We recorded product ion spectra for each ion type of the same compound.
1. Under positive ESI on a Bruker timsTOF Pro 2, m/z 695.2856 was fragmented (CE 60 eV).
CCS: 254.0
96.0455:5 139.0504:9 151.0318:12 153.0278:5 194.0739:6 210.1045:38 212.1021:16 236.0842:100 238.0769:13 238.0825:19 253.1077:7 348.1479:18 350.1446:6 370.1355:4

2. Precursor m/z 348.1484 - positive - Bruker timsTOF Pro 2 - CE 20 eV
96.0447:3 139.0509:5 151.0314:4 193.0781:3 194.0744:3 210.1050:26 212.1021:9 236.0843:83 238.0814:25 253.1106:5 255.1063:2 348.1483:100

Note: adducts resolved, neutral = 347.1392 from 695.2856 as [2M+H]+, 347.1411 from 348.1484 as [M+H]+.
1. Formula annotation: C18H22ClN3O2
2. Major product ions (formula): from the [M+H]+ precursor, 253.1106 C13H18ClN2O+, 236.0843 C13H15ClNO+, 210.1050 C12H17ClN+, 151.0314 C9H8Cl+, 139.0509 C6H7N2O2+
3. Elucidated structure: Cc1cc(CNC(=O)N2CCC(C)(c3ccc(Cl)cc3)CC2)on1
4. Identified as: 4-(4-chlorophenyl)-4-methyl-N-[(3-methyl-1,2-oxazol-5-yl)methyl]piperidine-1-carboxamide
